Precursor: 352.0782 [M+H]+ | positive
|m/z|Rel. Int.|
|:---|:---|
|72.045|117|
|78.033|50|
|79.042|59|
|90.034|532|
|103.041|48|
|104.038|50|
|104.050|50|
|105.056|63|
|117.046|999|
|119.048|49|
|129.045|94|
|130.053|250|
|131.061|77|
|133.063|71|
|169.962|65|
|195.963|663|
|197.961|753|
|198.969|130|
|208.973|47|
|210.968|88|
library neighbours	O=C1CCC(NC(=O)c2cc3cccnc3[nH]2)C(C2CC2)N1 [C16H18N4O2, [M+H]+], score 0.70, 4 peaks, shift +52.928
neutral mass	351.0695
formula	C14H18BrN5O
smiles	CC(C)(C)CNC(=O)Cn1cc(-c2cncc(Br)c2)nn1
instrument	Bruker timsTOF Pro 2
collision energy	60 eV
ccs	188.6
